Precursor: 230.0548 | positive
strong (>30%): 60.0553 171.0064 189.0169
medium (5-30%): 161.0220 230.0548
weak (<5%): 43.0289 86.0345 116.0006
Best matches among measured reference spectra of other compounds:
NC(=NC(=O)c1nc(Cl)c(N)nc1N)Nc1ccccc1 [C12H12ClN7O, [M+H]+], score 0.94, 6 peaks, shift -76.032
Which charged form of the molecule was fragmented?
[M+H]+
Neutral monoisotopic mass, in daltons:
229.0479
Possible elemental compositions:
C6H8ClN7O (-1.6 ppm), C7H11F3NO2P (-1.9 ppm), C8H11ClF3NO (-2.6 ppm), C5H12ClN3O5 (+4.3 ppm), C9H9F2N3S (-4.4 ppm); 8 CHNOPSFCl formulas within 5 ppm
Deduce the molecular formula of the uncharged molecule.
C6H8ClN7O
Fragment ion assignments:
171.0064 C5H4ClN4O+; 86.0345 C2H4N3O+; 60.0553 CH6N3+
From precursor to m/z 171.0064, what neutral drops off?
CH5N3
Which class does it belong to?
Organoheterocyclic compounds > Diazines > Pyrazines
Assigned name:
Amiloride
Any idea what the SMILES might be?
NC(N)=NC(=O)c1nc(Cl)c(N)nc1N
Instrument:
Orbitrap ID-X
Collision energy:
NCE 30
